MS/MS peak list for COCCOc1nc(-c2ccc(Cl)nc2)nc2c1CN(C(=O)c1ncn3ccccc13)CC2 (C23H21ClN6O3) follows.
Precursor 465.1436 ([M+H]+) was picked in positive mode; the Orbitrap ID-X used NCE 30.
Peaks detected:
Strong (above 30% of base peak) at m/z 163.050	145.039.
Weak (below 5%) at m/z 246.043.
